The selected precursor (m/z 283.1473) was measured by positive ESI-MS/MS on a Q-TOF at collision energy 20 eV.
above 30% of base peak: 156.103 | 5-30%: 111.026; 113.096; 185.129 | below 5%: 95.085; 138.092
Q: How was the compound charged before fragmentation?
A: [M+H]+
Q: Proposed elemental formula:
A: C14H22N2O2S
Q: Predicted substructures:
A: alcohol; urea; pyrrolidine; thiophene
Q: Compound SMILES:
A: Cc1ccsc1CNC(=O)N1CCC(CCCO)C1
